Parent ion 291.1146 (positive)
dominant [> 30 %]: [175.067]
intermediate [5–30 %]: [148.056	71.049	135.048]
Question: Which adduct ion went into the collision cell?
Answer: [M+H]+
Question: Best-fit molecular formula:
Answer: C15H15FN2O3
Question: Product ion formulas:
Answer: 175.067 C10H8FN2+, 71.049 C4H7O+
Question: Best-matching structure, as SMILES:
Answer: O=C(Cc1ccn(-c2ccc(F)cc2)n1)OC1CCOC1
Question: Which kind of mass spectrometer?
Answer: Bruker timsTOF Pro 2
Question: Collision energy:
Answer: 40 eV
Question: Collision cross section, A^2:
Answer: 163.5
